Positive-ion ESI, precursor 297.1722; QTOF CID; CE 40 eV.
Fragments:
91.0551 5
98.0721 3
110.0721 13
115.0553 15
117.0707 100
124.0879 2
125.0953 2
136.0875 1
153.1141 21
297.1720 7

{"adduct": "[M+H]+", "neutral_mass": "296.1637", "precursor_ion": "C17H21N4O+", "fragments": "153.1141 C7H13N4+; 117.0707 C9H9+; 115.0553 C9H7+; 110.0721 C5H8N3+; 91.0551 C7H7+", "diagnostic_ions": "91.0551 = benzyl/tropylium", "formula": "C17H20N4O", "rdbe": "10", "groups": "amide; benzene ring", "smiles": "CCc1nnc2n1CCN(C(=O)C1CCc3ccccc31)C2"}
